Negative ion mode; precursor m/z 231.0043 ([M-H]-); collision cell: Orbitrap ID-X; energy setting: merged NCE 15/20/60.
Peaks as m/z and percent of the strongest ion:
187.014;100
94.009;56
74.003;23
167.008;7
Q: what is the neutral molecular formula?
C8H6F2N2O2S
Deduced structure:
O=C(O)c1cc2c(C(F)F)nn(C)c2s1
